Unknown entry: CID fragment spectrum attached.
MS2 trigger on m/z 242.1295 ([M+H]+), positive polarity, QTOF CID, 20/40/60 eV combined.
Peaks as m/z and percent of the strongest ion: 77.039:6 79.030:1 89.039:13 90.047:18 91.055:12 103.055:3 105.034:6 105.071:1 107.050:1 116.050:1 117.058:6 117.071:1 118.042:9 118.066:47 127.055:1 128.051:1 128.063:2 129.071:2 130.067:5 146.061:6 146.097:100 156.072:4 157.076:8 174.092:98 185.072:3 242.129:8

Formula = C14H15N3O
Smiles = O=C(c1ccc(Cn2cccn2)cc1)N1CCC1
